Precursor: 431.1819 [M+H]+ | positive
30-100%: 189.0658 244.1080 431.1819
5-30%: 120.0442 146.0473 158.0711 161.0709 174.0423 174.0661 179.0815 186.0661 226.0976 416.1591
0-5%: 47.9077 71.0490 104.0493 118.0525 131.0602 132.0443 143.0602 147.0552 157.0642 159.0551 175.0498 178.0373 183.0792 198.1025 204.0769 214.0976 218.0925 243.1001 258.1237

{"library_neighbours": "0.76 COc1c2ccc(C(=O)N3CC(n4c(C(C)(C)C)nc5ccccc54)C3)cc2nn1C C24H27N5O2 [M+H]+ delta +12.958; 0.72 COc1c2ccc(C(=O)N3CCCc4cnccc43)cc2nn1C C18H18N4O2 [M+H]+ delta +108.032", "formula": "C23H22N6O3", "fragments": "244.1080 C13H14N3O2+; 226.0976 C13H12N3O+; 189.0658 C10H9N2O2+; 186.0661 C10H8N3O+; 174.0661 C9H8N3O+; 174.0423 C9H6N2O2+; 161.0709 C9H9N2O+; 146.0473 C8H6N2O+", "smiles": "COc1c2ccc(C(=O)N3CC(Cn4nc(-c5cccnc5)ccc4=O)C3)cc2nn1C", "instrument": "Orbitrap ID-X", "collision_energy": "NCE 20/30/60 merged"}
